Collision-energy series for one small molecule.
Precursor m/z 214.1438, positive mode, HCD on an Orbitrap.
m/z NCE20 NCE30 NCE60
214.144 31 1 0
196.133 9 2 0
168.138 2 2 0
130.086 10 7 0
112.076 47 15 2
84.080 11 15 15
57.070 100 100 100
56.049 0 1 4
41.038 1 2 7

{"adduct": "[M+H]+", "fragments": "130.086 C6H12NO2+; 112.076 C6H10NO+; 84.080 C5H10N+; 57.070 C4H9+", "formula": "C11H19NO3", "smiles": "C(=O)(N1CCCC(C(=O)O)C1)C(C)(C)C", "name": "1-(2,2-dimethylpropanoyl)piperidine-3-carboxylic acid"}
